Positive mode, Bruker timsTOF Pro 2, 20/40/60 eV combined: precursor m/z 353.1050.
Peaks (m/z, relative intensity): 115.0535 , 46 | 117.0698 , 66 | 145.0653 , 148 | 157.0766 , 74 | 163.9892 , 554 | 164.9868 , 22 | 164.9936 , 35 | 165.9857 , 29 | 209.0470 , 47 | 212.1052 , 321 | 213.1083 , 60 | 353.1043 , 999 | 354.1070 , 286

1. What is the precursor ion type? [M+Na]+
2. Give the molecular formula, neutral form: C16H18N4O2S
3. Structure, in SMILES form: CCN(C(=O)Nc1nnc(C)s1)C(C)c1cc2ccccc2o1
